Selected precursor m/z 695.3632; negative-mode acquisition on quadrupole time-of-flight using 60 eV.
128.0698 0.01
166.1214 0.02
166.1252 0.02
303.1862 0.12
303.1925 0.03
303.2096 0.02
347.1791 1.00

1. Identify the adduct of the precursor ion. [2M-H]-
2. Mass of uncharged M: 348.1849
3. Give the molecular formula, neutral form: C19H25FN2O3
4. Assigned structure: O=C(O)C1CCN(C(=O)C2CCCN(Cc3cccc(F)c3)C2)CC1
5. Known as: 1-{1-[(3-fluorophenyl)methyl]piperidine-3-carbonyl}piperidine-4-carboxylic acid
